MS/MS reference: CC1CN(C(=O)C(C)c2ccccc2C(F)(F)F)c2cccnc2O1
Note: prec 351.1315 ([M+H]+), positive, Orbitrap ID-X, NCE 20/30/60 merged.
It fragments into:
minor [up to 5%] | 123.092 [C7H11N2+]
intermediate [5 to 30%] | 173.058 [C9H8F3+]	351.132 [C18H18F3N2O2+]
dominant [over 30%] | 110.048 [C5H6N2O+]	133.045 [C9H6F+]	151.087 [C8H11N2O+]	153.051 [C9H7F2+]
